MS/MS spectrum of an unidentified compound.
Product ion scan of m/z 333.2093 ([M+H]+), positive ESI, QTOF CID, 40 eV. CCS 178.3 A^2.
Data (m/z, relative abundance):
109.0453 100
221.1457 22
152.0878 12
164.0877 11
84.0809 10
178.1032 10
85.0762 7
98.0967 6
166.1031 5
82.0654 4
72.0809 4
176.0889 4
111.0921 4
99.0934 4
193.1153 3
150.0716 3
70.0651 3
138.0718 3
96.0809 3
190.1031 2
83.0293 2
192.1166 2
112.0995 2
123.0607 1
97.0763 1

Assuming [M+H]+, subtracting the adduct gives 333.2093 - 1.0073 = 332.2020 Da for the neutral.
22 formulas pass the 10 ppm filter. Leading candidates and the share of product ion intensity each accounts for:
C15H26F2N4O2 -1.1 ppm, 77%
C18H25FN4O +2.4 ppm, 94%
C16H30FN2O2P -2.6 ppm, 75%
C11H22F2N10 +7.0 ppm, 94%
C15H29FN4OS -7.8 ppm, 74%
Both C18H25FN4O and C11H22F2N10 annotate the same product ions, yet the formula is C18H25FN4O (+2.4 ppm, RDBE 8).
Peak-by-peak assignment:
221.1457 C13H18FN2+, loss of C5H8N2O
164.0877 C10H11FN+, loss of C8H15N3O
152.0878 C9H11FN+, loss of C9H15N3O
109.0453 C7H6F+, loss of C11H20N4O; fluorobenzyl
84.0809 C5H10N+, loss of C13H16FN3O
Fragment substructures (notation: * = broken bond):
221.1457 *CN1CCCN(Cc2ccc(F)cc2)CC1
109.0453 *Cc1ccc(F)cc1
Everything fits 1-[(4-fluorophenyl)methyl]-4-[(3-propyl-1,2,4-oxadiazol-5-yl)methyl]-1,4-diazepane, C18H25FN4O, SMILES c1cc(CN2CCCN(Cc3nc(CCC)no3)CC2)ccc1F.
